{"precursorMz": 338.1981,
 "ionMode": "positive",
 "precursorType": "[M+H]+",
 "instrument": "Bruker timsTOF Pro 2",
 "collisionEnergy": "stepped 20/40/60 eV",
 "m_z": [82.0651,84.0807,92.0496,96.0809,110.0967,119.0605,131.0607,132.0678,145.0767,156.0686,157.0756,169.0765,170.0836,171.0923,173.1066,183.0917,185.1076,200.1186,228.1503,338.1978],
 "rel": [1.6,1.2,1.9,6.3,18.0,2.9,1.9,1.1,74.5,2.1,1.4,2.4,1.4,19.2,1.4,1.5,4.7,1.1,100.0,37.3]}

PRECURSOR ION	C19H24N5O+
FORMULA	C19H23N5O
GROUPS	tertiary amine, benzene ring, piperidine, imidazole
SMILES	CC(c1nc(C2CC2)no1)N1CCCC(c2nc3ccccc3[nH]2)C1
NAME	2-{1-[1-(3-cyclopropyl-1,2,4-oxadiazol-5-yl)ethyl]piperidin-3-yl}-1H-1,3-benzodiazole
